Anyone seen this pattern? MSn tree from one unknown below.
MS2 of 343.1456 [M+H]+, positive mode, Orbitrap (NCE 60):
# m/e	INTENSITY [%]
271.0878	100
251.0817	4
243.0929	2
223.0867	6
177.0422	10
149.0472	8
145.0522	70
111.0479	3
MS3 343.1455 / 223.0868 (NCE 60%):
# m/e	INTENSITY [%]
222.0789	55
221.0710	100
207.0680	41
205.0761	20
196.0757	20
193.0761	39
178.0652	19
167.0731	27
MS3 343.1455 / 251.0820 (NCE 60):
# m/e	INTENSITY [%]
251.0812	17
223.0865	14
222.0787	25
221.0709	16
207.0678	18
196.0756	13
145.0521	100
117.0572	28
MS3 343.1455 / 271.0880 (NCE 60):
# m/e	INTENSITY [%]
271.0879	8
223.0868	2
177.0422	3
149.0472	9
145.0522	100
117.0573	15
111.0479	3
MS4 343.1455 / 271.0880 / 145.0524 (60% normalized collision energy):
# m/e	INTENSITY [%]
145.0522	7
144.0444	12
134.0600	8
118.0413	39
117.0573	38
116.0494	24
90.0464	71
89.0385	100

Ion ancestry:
C19H20FN2O3+, minus C5H9FO2 gives C14H11N2O+
C19H20FN2O3+, minus C4H9FO gives C15H11N2O2+
C19H20FN2O3+, minus C4H8O gives C15H12FN2O2+, minus C6H5FNO gives C9H7NO+
Q: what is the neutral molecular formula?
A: C19H19FN2O3
Q: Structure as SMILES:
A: CC(C)(O)COc1ccc2c(Oc3ccc(N)cc3F)ccnc2c1
Q: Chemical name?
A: 1-((4-(4-amino-2-fluorophenoxy)quinolin-7-yl)oxy)-2-methylpropan-2-ol
